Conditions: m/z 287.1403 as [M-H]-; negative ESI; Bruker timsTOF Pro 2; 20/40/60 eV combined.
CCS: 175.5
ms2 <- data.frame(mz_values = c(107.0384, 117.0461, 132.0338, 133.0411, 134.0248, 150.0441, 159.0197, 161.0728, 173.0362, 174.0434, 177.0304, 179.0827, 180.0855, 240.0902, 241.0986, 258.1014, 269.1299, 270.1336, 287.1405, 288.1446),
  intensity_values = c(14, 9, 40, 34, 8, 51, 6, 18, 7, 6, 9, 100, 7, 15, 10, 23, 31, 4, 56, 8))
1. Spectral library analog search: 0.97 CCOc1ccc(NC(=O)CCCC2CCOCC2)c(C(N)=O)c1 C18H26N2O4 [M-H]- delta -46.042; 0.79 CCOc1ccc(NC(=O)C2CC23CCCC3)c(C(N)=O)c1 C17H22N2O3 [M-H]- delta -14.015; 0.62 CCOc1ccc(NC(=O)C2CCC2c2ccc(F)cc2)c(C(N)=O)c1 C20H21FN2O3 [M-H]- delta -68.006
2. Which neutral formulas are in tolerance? C8H22ClFN6O2 (-0.4 ppm), C16H20N2O3 (+0.6 ppm), C13H21FN2O4 (-3.3 ppm), C14H25O4P (-5.1 ppm), C16H20F4 (-8.8 ppm); 21 CHNOPSFCl formulas within 10 ppm
3. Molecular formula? C16H20N2O3
4. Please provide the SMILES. CCOc1ccc(NC(=O)CC2C=CCC2)c(C(N)=O)c1
